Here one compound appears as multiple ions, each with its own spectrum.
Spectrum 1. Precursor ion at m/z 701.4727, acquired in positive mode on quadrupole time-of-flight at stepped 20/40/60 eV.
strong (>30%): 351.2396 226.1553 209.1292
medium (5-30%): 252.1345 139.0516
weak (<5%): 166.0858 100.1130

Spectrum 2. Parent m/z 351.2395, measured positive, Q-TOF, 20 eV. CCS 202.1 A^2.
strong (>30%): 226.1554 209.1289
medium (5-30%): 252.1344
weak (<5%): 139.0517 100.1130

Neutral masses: 350.2327 from 701.4727 as [2M+H]+; 350.2322 from 351.2395 as [M+H]+.
Formula: C18H30N4O3
Fragments: from the [2M+H]+ precursor, 351.2396 C18H31N4O3+; 252.1345 C12H18N3O3+; 226.1553 C11H20N3O2+; 209.1292 C11H17N2O2+; 139.0516 C6H7N2O2+
Smiles: c1(C(=O)NCCNC(=O)NC2CCCCC2)cc(C(CC)CC)no1
